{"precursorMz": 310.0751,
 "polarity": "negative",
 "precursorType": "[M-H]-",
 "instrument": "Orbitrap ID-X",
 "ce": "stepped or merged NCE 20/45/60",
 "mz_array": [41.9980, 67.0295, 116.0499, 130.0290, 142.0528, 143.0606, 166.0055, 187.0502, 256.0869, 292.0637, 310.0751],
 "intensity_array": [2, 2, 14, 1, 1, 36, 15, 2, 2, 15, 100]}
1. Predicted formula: C17H14ClN3O
2. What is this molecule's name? N-(3-chloro-2-methylphenyl)-4-(1H-pyrazol-1-yl)benzamide
3. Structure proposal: Cc1c(Cl)cccc1NC(=O)c1ccc(-n2cccn2)cc1
